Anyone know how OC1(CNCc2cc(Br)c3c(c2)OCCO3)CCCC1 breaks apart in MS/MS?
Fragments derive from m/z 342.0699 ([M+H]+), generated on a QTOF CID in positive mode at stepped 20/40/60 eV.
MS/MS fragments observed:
ProductMz|INTENSITY|Annotation
226.971|100|C9H8BrO2+
200.955|13|C7H6BrO2+
198.976|7|C8H8BrO+
342.070|6|C15H21BrNO3+
208.961|4|C9H6BrO+
154.950|4|C6H4Br+
182.945|3|C7H4BrO+
92.063|3|C7H8+
91.055|3|C7H7+
Collision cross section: 176.9
